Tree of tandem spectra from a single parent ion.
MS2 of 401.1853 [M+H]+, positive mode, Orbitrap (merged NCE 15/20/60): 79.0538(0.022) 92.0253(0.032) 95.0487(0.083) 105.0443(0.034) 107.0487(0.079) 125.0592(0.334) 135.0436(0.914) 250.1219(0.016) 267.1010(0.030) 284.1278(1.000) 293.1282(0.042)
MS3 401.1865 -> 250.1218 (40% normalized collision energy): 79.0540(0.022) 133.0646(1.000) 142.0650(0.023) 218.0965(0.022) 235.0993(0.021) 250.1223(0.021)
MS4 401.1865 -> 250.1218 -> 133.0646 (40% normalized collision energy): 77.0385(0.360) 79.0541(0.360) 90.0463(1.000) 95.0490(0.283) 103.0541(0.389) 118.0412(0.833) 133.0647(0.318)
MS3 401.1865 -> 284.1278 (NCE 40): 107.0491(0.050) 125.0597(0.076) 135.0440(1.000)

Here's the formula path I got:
C25H25N2O3+ -(C8H9NO2)-> C17H16NO+ -(C8H7N)-> C9H9O+
C25H25N2O3+ -(C8H7N)-> C17H18NO3+
FORMULA: C25H24N2O3
NAME: N-[2-(1H-indol-3-yl)-2-(4-methoxyphenyl)ethyl]-3-methoxybenzamide
SMILES: COc1ccc(C(CNC(=O)c2cccc(OC)c2)c2c[nH]c3ccccc23)cc1
